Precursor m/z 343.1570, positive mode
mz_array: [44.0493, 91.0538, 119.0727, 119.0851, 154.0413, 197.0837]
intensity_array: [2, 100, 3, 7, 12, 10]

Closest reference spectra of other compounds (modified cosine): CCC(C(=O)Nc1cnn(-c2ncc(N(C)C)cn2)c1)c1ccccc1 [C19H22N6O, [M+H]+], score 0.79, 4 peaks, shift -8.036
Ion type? [M+H]+
Formula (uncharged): C20H23ClN2O
Which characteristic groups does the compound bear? amide, aniline nitrogen, benzene ring, piperazine, aryl chloride
Proposed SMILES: CCC(C(=O)N1CCN(c2cccc(Cl)c2)CC1)c1ccccc1
MS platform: Orbitrap ID-X
CE: NCE 60
